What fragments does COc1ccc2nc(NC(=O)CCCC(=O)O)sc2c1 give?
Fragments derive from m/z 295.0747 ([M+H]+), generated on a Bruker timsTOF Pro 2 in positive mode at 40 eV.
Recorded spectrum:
181.0436 100 C8H9N2OS+
166.0201 37 C7H6N2OS+
87.0444 6 C4H7O2+
138.0252 4 C6H6N2S+
207.0227 3 C9H7N2O2S+
